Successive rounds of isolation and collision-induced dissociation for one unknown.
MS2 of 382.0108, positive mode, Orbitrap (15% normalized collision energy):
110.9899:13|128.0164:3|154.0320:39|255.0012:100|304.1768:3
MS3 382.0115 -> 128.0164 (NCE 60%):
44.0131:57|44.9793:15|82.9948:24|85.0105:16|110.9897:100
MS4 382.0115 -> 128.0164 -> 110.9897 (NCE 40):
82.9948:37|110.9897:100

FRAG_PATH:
C16H17BrNO3S+ -(C11H11BrO2)-> C5H6NOS+ -(H3N)-> C5H3OS+
ADDUCT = [M+H]+
FORMULA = C16H16BrNO3S
SMILES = CC(NC(=O)c1cccs1)c1cc2c(cc1Br)OCCCO2
